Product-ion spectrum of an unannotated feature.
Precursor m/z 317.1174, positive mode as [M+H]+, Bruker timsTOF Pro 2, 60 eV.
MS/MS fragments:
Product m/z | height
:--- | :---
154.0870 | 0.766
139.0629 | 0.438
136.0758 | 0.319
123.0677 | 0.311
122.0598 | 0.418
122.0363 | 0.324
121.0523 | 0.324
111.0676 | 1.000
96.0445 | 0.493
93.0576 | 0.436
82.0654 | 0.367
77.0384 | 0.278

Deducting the [M+H]+ adduct from the precursor gives 317.1174 - 1.0073 = 316.1101 Da.
Elemental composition C13H20N2O5S (+2.6 ppm, RDBE 5), picked from 59 formulas within 10 ppm.
Annotated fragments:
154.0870 C8H12NO2+, loss of C5H9NO3S
139.0629 C7H9NO2+, loss of C6H12NO3S
122.0598 C7H8NO+, loss of C6H13NO4S
122.0363 C7H6O2+, loss of C6H15N2O3S
121.0523 C7H7NO+, loss of C6H14NO4S
111.0676 C6H9NO+, loss of C7H12NO4S
93.0576 C6H7N+, loss of C7H14NO5S
Fragment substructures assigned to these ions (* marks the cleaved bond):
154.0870 *Nc1cc(OC)cc(OC)c1
The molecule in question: N-(3,5-dimethoxyphenyl)-2-(N-methylethanesulfonamido)acetamide (C13H20N2O5S), SMILES CCS(=O)(=O)N(C)CC(=O)Nc1cc(OC)cc(OC)c1.
